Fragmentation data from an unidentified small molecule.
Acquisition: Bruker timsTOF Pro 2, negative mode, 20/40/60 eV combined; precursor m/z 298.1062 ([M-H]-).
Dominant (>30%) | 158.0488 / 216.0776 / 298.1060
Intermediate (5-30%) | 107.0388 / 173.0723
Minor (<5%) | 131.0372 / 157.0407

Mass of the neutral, [M-H]- basis: 298.1062 + 1.0073 = 299.1135 Da
Candidate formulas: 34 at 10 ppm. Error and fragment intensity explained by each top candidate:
C13H13N7O2 +1.3 ppm, 100%
C10H14FN7O3 -2.5 ppm, 100%
C11H18N5O3P -4.2 ppm, 100%
C8H13F4N7O +5.7 ppm, 100%
Equal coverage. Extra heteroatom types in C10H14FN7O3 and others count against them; C13H13N7O2 stands (+1.3 ppm, RDBE 11).
Which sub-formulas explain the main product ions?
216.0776 C11H10N3O2-, loss of C2H2N4
173.0723 C10H9N2O-, loss of C3H3N5O
With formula C13H13N7O2, the structure that explains the spectrum is c1cc(C(=O)NCc2nnn[nH]2)nn1-c1ccc(OC)cc1.
